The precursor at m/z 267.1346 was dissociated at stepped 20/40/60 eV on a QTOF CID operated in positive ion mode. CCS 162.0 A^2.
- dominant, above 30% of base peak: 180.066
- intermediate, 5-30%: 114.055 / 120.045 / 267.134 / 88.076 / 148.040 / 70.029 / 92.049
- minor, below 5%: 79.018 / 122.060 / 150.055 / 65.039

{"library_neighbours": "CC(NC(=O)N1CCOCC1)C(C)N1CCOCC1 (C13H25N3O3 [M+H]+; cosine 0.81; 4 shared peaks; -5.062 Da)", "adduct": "[M+H]+", "formula": "C13H18N2O4", "fragments": "180.066 C9H10NO3+; 148.040 C8H6NO2+; 120.045 C7H6NO+; 114.055 C5H8NO2+; 92.049 C6H6N+; 88.076 C4H10NO+; 79.018 C5H3O+; 70.029 C3H4NO+", "neutral_losses": "C4H9NO (morpholine) to 180.066", "smiles": "COC(=O)c1c(C)[nH]c(C(=O)N2CCOCC2)c1C", "name": "methyl 2,4-dimethyl-5-(morpholine-4-carbonyl)-1H-pyrrole-3-carboxylate"}
